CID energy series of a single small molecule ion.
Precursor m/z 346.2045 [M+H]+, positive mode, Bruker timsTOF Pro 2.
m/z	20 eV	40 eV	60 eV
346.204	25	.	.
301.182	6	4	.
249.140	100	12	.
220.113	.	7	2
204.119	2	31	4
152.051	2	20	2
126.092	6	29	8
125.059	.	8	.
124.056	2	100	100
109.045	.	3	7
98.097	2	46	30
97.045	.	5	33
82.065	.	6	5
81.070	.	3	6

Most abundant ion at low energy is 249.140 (C14H18FN2O+); at high energy it is 124.056 (C7H7FN+).
Exercise: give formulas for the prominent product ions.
249.140 C14H18FN2O+; 204.119 C13H15FN+; 152.051 C8H7FNO+; 126.092 C7H12NO+; 124.056 C7H7FN+; 98.097 C6H12N+; 97.045 C6H6F+
Top-ranked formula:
C18H24FN5O
In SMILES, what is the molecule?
Cc1nc(C)n(CC2CCCCN2C(C(N)=O)c2ccc(F)cc2)n1
